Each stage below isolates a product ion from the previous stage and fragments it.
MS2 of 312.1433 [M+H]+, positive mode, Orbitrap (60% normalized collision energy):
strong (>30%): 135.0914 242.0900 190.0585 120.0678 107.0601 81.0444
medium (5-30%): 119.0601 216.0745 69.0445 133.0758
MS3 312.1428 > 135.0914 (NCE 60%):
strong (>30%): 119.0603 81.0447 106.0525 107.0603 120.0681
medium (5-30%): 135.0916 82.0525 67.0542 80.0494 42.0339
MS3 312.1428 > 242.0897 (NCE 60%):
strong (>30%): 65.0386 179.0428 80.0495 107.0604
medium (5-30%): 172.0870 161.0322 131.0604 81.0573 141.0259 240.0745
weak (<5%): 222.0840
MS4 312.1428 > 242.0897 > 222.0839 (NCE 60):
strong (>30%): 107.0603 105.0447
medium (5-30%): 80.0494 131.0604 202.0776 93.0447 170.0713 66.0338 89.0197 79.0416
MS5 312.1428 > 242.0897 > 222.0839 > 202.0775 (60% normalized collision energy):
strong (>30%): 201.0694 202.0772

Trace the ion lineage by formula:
C14H17F3N5+ -(C6H6F3N3)-> C8H11N2+
C14H17F3N5+ -(C3H6N2)-> C11H11F3N3+ -(FH)-> C11H10F2N3+ -(FH)-> C11H9FN3+
formula	C14H16F3N5
smiles	Cc1cc(C(F)(F)F)nc(N2CCC(c3ncc[nH]3)CC2)n1
